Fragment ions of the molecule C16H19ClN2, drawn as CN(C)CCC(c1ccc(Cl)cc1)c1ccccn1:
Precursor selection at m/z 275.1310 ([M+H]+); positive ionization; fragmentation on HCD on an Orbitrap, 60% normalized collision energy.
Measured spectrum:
+++ (30-100%): 167.073 [C12H9N+]. ++ (5-30%): 230.073 [C14H13ClN+], 201.034 [C12H8ClN+], 125.015 [C7H6Cl+], 118.065 [C8H8N+], 202.042 [C12H9ClN+], 180.081 [C13H10N+], 194.096 [C14H12N+]. + (0-5%): 117.057 [C8H7N+], 91.054 [C7H7+].
